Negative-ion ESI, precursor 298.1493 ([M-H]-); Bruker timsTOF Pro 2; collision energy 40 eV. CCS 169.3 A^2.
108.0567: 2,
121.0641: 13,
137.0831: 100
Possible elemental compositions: C15H23ClFN3 (+0.4 ppm), C13H19F2N5O (+2.7 ppm), C15H25NO3S (+3.5 ppm), C9H26N5O2PS (+7.0 ppm); 19 CHNOPSFCl formulas within 10 ppm
Provide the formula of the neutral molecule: C13H19F2N5O
Predicted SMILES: O=C(NCc1nc(C2CC2)n[nH]1)NC1CCC(F)(F)CC1
